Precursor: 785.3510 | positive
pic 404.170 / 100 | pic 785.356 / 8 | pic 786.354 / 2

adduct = [2M+Na]+
formula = C20H23N5O3
fragments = 404.170 C20H23N5NaO3+
instrument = Bruker timsTOF Pro 2
collision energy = 20 eV
ccs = 281.4
